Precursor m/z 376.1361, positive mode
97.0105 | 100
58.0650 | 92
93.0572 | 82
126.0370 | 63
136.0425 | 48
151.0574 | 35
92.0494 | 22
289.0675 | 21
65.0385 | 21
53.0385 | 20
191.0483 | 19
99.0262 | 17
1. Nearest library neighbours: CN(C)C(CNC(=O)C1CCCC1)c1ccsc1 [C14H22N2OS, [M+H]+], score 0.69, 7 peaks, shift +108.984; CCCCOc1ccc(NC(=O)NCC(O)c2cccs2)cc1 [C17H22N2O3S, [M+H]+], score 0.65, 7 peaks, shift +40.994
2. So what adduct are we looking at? [M+H]+
3. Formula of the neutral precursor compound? C15H25N3O4S2
4. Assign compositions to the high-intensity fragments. 97.0105 C5H5S+; 93.0572 C6H7N+; 58.0650 C3H8N+
5. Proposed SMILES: CC(C)(NS(C)(=O)=O)C(=O)NCC(c1cccs1)N1CCOCC1
6. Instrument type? Orbitrap ID-X, MSn scans merged into one pseudo-MS2
7. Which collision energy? stepped or merged NCE 20/30/40/60
